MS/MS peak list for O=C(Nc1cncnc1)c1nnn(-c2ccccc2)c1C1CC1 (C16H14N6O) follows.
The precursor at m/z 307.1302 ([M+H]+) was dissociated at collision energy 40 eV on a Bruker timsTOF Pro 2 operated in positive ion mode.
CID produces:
dominant [> 30 %]: m/z 122.035 [C5H4N3O+] / 144.081
intermediate [5–30 %]: m/z 77.039 [C6H5+] / 95.025 / 129.070 / 130.066 / 143.074 / 156.080 / 183.078 / 184.079 / 206.083 / 207.091 / 209.084 [C12H9N4+] / 210.088 / 221.083 / 235.094
